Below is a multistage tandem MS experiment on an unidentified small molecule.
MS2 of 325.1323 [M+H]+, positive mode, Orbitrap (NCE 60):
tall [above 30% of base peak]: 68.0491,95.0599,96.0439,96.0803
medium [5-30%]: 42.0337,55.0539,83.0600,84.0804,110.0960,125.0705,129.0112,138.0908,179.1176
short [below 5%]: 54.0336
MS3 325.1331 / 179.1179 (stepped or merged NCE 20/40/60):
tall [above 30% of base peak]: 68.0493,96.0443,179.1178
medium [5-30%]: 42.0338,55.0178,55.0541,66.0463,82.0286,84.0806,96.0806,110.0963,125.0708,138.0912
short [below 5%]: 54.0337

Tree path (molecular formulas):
C14H21N4O3S+, minus C4H6N2O2S gives C10H15N2O+
Deduce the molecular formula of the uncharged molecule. C14H20N4O3S. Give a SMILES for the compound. Cc1cc(CN2CCC(S(=O)(=O)c3nccn3C)CC2)on1.
